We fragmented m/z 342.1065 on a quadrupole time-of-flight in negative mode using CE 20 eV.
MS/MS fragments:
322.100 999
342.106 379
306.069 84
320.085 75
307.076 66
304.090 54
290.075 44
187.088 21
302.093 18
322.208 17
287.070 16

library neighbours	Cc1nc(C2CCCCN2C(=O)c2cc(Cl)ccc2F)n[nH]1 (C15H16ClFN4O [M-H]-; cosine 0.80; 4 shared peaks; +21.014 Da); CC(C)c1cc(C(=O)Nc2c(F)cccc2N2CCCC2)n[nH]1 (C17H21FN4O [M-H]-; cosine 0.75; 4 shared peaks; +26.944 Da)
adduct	[M-H]-
neutral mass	343.1132
formula	C18H15F2N3O2
fragments	322.100 C18H13FN3O2-, 307.076 C17H10FN3O2-, 306.069 C17H9FN3O2-
rdbe	12
groups	amide; methoxy; benzene ring; imidazole; aryl fluoride
smiles	COc1cccc(-c2nc(C(=O)Nc3ccc(F)cc3F)c(C)[nH]2)c1
